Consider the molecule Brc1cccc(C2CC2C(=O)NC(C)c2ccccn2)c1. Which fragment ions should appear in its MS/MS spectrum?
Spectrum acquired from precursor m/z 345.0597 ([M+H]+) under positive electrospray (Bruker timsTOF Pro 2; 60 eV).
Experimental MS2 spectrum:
Strong, above 30% of base peak: 106.066, 115.055, 116.063, 144.058
Medium, 5-30%: 78.034
Weak, below 5%: 77.039
